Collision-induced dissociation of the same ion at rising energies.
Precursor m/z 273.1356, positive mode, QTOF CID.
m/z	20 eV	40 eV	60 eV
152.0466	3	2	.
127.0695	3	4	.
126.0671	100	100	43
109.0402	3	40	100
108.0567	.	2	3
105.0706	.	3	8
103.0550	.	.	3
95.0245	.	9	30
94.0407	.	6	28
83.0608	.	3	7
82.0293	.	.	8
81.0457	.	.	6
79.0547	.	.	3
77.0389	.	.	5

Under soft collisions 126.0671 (C5H8N3O+) leads; under hard collisions 109.0402 (C5H5N2O+) leads.
Question: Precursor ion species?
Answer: [M+H]+
Question: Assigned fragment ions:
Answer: 126.0671 C5H8N3O+, 109.0402 C5H5N2O+, 95.0245 C4H3N2O+, 94.0407 C4H4N3+
Question: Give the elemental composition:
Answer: C14H16N4O2
Question: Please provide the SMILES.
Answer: COc1nccc(NC(=O)NC(C)c2ccccc2)n1
